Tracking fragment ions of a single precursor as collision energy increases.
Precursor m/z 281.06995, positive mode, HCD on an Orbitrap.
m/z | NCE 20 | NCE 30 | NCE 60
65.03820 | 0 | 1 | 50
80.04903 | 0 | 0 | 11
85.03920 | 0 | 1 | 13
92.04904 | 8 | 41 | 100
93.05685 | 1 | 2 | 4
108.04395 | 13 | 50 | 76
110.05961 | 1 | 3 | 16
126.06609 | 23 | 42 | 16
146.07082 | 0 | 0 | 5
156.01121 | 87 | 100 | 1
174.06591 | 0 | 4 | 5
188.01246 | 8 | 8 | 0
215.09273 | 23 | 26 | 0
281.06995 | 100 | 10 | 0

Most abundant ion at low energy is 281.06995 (C11H13N4O3S+); at high energy it is 92.04904 (C6H6N+).
- Determine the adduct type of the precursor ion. [M+H]+
- Top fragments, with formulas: 156.01121 C6H6NO2S+; 126.06609 C5H8N3O+; 92.04904 C6H6N+
- State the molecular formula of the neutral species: C11H12N4O3S
- What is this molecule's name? sulfamonomethoxine
- Structure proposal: COc1cc(NS(=O)(=O)c2ccc(N)cc2)ncn1
